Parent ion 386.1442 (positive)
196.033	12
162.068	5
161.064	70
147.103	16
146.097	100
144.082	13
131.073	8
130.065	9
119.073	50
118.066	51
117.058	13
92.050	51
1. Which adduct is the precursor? [M+H]+
2. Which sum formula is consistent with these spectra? C21H21ClFN3O
3. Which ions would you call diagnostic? 130.065 = indolylmethyl (quinolinium)
4. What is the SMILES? O=C(NCCc1c[nH]c2cc(F)c(Cl)cc12)C1(c2cccnc2)CCCC1
5. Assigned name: N-[2-(5-chloro-6-fluoro-1H-indol-3-yl)ethyl]-1-(pyridin-3-yl)cyclopentane-1-carboxamide
6. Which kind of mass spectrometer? Bruker timsTOF Pro 2
7. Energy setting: 60 eV
8. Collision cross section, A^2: 181.4
